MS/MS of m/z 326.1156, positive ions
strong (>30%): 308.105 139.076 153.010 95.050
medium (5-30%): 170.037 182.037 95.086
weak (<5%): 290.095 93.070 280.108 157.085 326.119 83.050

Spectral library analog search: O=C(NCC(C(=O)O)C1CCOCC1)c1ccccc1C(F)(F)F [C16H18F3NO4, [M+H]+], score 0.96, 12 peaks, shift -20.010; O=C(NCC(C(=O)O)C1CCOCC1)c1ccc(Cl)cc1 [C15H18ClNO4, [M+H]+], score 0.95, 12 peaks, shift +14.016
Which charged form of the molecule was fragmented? [M+H]+
Assigned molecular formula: C16H20ClNO4
Please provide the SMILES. Cc1cc(Cl)cc(C(=O)NCC(C(=O)O)C2CCOCC2)c1
Which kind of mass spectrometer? Bruker timsTOF Pro 2
Energy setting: 20 eV
CCS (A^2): 177.6
